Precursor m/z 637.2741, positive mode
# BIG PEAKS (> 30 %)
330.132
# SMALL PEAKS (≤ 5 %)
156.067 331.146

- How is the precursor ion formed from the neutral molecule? [2M+Na]+
- Which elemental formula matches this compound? C16H21NO5
- Output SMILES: CC1OCCCC1C(=O)N(C)c1ccc(OCC(=O)O)cc1
- Instrument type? Bruker timsTOF Pro 2
- Energy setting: 60 eV
- CCS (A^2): 269.0
